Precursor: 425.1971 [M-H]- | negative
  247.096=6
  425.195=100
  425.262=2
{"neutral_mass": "426.2042", "candidate_formulas": "C25H30O6 (+0.3 ppm), C18H36ClFN4S2 (-2.4 ppm), C18H27F5N4O2 (-2.4 ppm), C17H28FN8O2P (-3.1 ppm), C19H26N10S (-4.4 ppm); 58 CHNOPSFCl formulas within 5 ppm", "formula": "C25H30O6", "precursor_ion": "C25H29O6-", "smiles": "C(CCCC)c1cc2cc(O)cc(Oc3c(O)cc(O)cc3CCCCC)c2c(=O)o1", "instrument": "Orbitrap ID-X", "collision_energy": "NCE 20%"}
